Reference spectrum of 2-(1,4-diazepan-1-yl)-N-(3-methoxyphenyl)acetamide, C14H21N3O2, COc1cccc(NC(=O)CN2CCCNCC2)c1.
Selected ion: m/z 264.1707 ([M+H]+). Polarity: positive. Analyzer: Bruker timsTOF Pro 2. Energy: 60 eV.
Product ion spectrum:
mz,intensity
70.066,100
108.057,75
84.082,66
82.066,63
85.077,53
121.053,42
98.085,33
113.107,28
